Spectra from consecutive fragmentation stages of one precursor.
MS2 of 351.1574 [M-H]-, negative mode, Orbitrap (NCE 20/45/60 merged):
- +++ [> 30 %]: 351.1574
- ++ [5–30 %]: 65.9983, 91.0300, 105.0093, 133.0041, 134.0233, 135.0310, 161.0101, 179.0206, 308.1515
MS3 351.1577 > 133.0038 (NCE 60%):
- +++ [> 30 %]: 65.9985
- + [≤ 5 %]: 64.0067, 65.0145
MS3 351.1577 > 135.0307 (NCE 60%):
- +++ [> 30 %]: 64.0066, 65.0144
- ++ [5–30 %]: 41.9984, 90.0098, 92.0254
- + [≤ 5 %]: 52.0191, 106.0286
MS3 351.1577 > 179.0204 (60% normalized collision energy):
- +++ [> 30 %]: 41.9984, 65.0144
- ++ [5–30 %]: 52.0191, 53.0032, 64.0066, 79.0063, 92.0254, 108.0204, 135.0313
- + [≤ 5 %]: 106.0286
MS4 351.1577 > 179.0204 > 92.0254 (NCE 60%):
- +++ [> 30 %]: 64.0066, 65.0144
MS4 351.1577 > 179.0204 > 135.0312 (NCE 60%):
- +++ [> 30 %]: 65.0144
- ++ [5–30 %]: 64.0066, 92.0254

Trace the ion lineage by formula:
C18H19N6O2- -(C13H16N2O)-> C5H3N4O-
Which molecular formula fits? C18H20N6O2. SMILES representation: Cc1cccc(N2CCN(C(=O)c3[nH]nc4c(=O)[nH]cnc34)CC2)c1C.
